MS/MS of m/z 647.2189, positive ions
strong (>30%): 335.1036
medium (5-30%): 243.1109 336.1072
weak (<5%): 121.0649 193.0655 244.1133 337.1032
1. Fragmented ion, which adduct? [2M+Na]+
2. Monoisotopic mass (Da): 312.1144
3. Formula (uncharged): C14H20N2O4S
4. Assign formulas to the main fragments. 335.1036 C14H20N2NaO4S+; 243.1109 C12H16N2NaO2+
5. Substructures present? amide; phenol; sulfonamide; benzene ring
6. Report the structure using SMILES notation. c1ccc(O)cc1C(C)N(C)C(=O)CN1CCCS1(=O)=O
7. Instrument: Bruker timsTOF Pro 2
8. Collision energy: 60 eV
9. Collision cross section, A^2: 235.3
